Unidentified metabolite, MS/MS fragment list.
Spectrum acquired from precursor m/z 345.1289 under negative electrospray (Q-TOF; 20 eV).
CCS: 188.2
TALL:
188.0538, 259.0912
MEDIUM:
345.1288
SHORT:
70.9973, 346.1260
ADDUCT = [M-H]-
FORMULA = C18H22N2O3S
GROUPS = carboxylic acid; amide; benzene ring; thiazole
SMILES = c1(C)nc(Cc2ccccc2)sc1C(=O)N(CC)CC(C)C(=O)O
